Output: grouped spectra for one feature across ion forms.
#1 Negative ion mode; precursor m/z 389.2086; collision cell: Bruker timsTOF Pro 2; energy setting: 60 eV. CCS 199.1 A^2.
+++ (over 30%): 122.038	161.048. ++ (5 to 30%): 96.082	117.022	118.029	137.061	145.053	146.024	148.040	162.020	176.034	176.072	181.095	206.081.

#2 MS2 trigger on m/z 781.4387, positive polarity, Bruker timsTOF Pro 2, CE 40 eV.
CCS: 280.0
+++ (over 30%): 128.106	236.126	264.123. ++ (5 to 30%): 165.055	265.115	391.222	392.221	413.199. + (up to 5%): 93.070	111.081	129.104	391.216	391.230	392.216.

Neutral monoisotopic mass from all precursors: 390.2159 from 389.2086 as [M-H]-, 390.2157 from 781.4387 as [2M+H]+.
1. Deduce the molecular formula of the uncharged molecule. C21H30N2O5
2. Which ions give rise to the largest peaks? from the [2M+H]+ precursor, 391.222 C21H31N2O5+, 264.123 C14H18NO4+, 165.055 C9H9O3+, 128.106 C7H14NO+, 111.081 C7H11O+
3. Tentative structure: C12CC(NC(=O)C(NC(=O)c3cc(OC)cc(OC)c3)C(C)C)C1CCCO2
